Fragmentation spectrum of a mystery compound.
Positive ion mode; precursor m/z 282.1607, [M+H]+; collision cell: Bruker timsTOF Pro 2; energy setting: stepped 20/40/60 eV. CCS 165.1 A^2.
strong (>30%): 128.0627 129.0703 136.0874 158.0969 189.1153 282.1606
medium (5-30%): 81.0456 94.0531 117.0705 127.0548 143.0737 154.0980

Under [M+H]+, neutral M equals 282.1607 - 1.0073 = 281.1534 Da.
Accurate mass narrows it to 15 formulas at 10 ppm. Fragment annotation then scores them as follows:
C14H20FN3O2 -1.9 ppm, 93%
C17H19N3O +2.2 ppm, 98%
C7H17F2N9O +3.6 ppm, 82%
C14H23N3OS -9.8 ppm, 93%
Chosen: C17H19N3O. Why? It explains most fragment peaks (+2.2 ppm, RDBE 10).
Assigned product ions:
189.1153 C12H15NO+, loss of C5H5N2
158.0969 C11H12N+, loss of C6H8N2O
154.0980 C7H12N3O+, loss of C10H8
143.0737 C10H9N+, loss of C7H11N2O
136.0874 C7H10N3+, loss of C10H10O
129.0703 C10H9+, loss of C7H11N3O
128.0627 C10H8+, loss of C7H12N3O
127.0548 C10H7+, loss of C7H13N3O
117.0705 C9H9+, loss of C8H11N3O
Which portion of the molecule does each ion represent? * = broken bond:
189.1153 *N1CCOC2(CCc3ccccc32)C1
154.0980 *OCCN(*)Cc1ncccn1
129.0703 *CC1(*)CCc2ccccc21
128.0627 *CC1(*)CCc2ccccc21
Note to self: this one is c1cnc(CN2CCOC3(CCc4ccccc43)C2)nc1, C17H19N3O.
